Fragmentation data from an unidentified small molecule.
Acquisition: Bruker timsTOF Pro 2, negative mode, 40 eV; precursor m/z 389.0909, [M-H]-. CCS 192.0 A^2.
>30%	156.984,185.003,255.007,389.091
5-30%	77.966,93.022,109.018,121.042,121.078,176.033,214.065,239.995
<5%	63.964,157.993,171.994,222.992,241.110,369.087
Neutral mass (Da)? 390.0973
Assign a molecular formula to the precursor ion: C15H16F3N4O3S-
What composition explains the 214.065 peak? C8H12N3O2S-
From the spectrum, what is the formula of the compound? C15H17F3N4O3S
Please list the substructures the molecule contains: sulfonamide, pyridine, imidazole, trifluoromethyl
Write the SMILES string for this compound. O=S(=O)(NCC1CCc2nccn2C1)c1ccc(OCC(F)(F)F)nc1
